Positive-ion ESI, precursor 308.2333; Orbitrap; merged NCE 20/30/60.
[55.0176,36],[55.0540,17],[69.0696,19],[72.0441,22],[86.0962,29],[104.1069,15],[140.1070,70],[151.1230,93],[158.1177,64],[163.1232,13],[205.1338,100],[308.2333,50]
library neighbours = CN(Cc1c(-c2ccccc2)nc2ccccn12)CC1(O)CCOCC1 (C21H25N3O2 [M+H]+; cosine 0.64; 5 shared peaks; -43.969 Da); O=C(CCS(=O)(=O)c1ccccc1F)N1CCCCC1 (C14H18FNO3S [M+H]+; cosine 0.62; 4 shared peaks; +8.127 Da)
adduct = [M+H]+
neutral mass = 307.2260
candidate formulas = C17H29N3O2 (+0.2 ppm), C10H29N9S (-2.1 ppm), C14H30FN3O3 (-3.6 ppm); 4 CHNOPSFCl formulas within 5 ppm
formula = C17H29N3O2
precursor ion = C17H30N3O2+
smiles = C=C(C)Cc1c(C)nn(CCC(=O)NC(CO)C(C)C)c1C
